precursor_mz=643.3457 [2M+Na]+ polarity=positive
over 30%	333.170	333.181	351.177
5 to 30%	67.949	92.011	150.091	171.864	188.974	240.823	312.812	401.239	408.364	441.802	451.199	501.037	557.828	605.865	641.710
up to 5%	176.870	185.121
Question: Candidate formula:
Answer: C18H22N4O
Question: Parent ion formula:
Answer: C36H44N8NaO2+
Question: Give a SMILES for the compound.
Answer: CN(C(=O)C1CC1)C1CCN(c2ncnc3ccccc23)CC1
Question: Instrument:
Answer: Bruker timsTOF Pro 2
Question: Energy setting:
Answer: stepped 20/40/60 eV
Question: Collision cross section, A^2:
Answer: 237.9
